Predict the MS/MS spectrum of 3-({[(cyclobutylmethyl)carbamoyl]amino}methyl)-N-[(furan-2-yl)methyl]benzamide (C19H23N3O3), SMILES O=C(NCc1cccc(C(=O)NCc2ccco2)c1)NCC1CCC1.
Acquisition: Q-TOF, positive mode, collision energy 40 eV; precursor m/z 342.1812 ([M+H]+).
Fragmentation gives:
81.034 (100, C5H5O+), 160.040 (40, C9H6NO2+), 98.096 (31), 134.061 (27, C8H8NO+), 245.129 (22, C14H17N2O2+), 69.070 (21, C5H9+), 106.067 (11, C7H8N+), 125.072 (8, C6H9N2O+)
Collision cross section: 188.8
